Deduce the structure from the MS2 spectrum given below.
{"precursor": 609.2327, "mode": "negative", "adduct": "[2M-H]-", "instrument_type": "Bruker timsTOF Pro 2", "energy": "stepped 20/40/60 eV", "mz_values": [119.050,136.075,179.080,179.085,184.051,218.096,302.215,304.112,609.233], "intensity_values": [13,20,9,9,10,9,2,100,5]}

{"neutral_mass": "305.1198", "precursor_ion": "C30H37N6O4S2-", "fragments": "304.112 C15H18N3O2S-, 136.075 C8H10NO-, 119.050 C8H7O-", "formula": "C15H19N3O2S", "rdbe": "8", "groups": "phenol; urea; benzene ring; thiazole", "smiles": "CCc1cnc(CNC(=O)NCCc2ccc(O)cc2)s1"}
